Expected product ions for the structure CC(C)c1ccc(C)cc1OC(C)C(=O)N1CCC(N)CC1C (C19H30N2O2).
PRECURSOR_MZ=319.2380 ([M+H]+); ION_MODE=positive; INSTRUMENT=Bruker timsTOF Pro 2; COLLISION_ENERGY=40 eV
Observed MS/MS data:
{105.070, 100}; {177.128, 84}; {149.097, 82}; {121.065, 67}; {97.089, 52}; {98.096, 47}; {82.065, 27}; {135.081, 26}; {84.080, 21}; {96.081, 19}; {113.107, 14}; {70.065, 12}; {109.065, 10}; {91.054, 10}; {148.089, 6}; {79.054, 4}
CCS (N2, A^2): 181.9
